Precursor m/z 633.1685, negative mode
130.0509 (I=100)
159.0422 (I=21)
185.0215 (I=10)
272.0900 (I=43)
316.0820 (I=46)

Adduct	[2M-H]-
Formula	C14H14F3NO4
Precursor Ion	C28H27F6N2O8-
Fragments	272.0900 C13H13F3NO2-; 130.0509 C5H8NO3-
Name	4-{2-[4-(trifluoromethyl)phenyl]acetyl}morpholine-3-carboxylic acid
Smiles	OC(=O)C1COCCN1C(=O)Cc1ccc(C(F)(F)F)cc1
Instrument	Bruker timsTOF Pro 2
Collision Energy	40 eV
Ccs	237.2
